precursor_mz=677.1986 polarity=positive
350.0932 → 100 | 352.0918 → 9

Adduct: [2M+Na]+
Neutral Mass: 327.1041
Formula: C17H17N3O2S
Instrument: Bruker timsTOF Pro 2
Collision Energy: stepped 20/40/60 eV
Ccs: 256.2
